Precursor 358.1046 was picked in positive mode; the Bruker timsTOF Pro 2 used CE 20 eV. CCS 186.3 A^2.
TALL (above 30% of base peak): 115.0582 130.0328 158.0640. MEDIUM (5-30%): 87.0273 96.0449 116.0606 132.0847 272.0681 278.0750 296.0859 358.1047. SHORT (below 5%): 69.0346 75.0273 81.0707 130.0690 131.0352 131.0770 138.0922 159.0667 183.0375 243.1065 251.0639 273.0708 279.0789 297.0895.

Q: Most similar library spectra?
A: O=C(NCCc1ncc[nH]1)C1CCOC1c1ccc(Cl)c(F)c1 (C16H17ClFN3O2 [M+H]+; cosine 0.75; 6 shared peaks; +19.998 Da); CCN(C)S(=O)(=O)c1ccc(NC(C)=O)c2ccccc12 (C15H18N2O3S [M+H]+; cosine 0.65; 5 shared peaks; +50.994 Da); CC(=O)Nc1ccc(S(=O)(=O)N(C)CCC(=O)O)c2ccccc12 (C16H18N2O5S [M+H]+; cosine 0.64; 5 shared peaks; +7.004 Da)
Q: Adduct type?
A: [M+H]+
Q: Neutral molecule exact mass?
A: 357.0966
Q: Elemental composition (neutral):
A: C17H21ClFNO2S
Q: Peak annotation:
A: 278.0750 C15H14ClFNO+, 132.0847 C6H14NS+, 115.0582 C6H11S+
Q: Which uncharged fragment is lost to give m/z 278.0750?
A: C2H8OS
Q: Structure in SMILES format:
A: CCSC1(CNC(=O)C2CCOC2c2ccc(Cl)c(F)c2)CC1
